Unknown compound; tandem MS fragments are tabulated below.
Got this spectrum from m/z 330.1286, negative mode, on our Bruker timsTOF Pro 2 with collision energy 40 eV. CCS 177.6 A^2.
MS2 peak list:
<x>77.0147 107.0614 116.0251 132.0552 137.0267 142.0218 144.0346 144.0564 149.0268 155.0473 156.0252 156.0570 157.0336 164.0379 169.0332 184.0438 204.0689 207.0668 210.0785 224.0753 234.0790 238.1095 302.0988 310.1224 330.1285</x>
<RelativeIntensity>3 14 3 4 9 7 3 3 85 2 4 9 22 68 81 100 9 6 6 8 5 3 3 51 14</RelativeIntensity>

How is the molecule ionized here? [M-H]-. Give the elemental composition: C15H15F2N7. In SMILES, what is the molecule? FC(F)c1nnc2ccc(NC3CCN(c4ccccn4)C3)nn12.
